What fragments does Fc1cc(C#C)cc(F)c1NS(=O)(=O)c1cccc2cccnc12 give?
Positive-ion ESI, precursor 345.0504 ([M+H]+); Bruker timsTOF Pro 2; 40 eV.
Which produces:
101.039 [0.04][C8H5+] 128.050 [1.00][C9H6N+] 153.039 [0.24] 192.012 [0.06][C9H6NO2S+]
CCS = 170.4
